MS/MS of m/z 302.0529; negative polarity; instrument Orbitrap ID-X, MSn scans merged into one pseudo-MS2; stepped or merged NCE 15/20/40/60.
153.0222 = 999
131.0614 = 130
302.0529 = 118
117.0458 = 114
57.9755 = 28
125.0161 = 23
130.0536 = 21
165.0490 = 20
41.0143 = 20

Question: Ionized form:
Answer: [M-H]-
Question: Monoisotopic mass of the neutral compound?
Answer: 303.0597
Question: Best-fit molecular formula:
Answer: C15H14ClN3S
Question: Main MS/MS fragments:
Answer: 153.0222 C7H6ClN2-; 117.0458 C7H5N2-
Question: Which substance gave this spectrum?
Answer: 2-chlorobenzaldehyde N-(4-methylphenyl)thiosemicarbazone
Question: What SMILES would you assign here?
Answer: c1(Cl)ccccc1C=NNC(=S)Nc1ccc(C)cc1
